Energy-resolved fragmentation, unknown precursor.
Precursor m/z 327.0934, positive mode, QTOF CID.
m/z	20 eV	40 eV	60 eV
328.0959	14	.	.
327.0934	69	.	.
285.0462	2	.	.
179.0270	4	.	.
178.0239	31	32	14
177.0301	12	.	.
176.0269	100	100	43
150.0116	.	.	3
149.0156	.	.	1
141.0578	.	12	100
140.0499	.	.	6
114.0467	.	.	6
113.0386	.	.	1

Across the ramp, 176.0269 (C10H7ClN+) is the base peak at the low end and 141.0578 (C10H7N+) at the high end.
1. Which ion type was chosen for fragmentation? [M+H]+
2. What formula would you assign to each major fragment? 176.0269 C10H7ClN+; 141.0578 C10H7N+
3. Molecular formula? C15H19ClN2O2S
4. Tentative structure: CC(C)S(=O)(=O)CCNCc1ccc(Cl)c2cccnc12
